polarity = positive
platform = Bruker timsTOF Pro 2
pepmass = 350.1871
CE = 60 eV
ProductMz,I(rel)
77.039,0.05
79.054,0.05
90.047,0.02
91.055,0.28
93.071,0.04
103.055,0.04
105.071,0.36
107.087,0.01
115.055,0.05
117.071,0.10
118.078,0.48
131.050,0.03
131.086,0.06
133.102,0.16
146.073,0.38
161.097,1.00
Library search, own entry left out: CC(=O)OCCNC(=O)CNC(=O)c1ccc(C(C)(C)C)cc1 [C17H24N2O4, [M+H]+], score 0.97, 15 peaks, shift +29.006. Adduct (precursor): [M+H]+. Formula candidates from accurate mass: C16H26F3N3S (-0.4 ppm), C21H23N3O2 (+2.3 ppm), C13H27N5O4S (+4.1 ppm), C17H29ClFNO3 (-6.2 ppm); 39 CHNOPSFCl formulas within 10 ppm. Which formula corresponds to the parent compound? C21H23N3O2. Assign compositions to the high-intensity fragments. 161.097 C11H13O+, 118.078 C9H10+, 91.055 C7H7+. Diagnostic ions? 91.055 = benzyl/tropylium, 77.039 = phenyl. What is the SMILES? CC(C)(C)c1ccc(C(=O)NCC(=O)Nc2ccccc2CC#N)cc1. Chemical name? 2-[(4-tert-butylphenyl)formamido]-N-[2-(cyanomethyl)phenyl]acetamide.
